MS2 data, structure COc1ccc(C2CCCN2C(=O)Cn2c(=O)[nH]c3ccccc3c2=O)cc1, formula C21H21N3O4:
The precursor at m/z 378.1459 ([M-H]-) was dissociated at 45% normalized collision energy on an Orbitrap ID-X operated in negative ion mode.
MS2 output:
- small peaks (0-5%): 174.0440 [C9H6N2O2-]; 206.0340
- mid-size peaks (5-30%): 161.0361 [C8H5N2O2-]; 201.0313 [C10H5N2O3-]
- big peaks (30-100%): 157.0411 [C9H5N2O-]
